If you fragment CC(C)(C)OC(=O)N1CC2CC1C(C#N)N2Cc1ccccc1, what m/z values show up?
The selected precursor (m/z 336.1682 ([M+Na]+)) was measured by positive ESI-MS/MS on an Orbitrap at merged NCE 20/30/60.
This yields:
tall	91.054,209.105,231.113
medium	141.066,158.096,253.095,258.124,280.107,287.176,336.169
